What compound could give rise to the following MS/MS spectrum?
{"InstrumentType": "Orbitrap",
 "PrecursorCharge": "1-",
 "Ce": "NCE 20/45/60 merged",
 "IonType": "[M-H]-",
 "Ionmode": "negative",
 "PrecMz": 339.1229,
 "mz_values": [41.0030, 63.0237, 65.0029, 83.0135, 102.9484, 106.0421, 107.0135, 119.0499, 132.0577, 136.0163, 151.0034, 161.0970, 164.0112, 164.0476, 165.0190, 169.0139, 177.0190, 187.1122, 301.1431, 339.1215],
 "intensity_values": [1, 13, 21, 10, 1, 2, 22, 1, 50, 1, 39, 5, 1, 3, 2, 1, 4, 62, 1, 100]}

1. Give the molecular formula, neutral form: C20H20O5
2. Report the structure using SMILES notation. CC(C)=CCc1cc(C2CC(=O)c3c(O)cc(O)cc3O2)ccc1O
3. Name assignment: Licoflavanone
4. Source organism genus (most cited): Glycyrrhiza
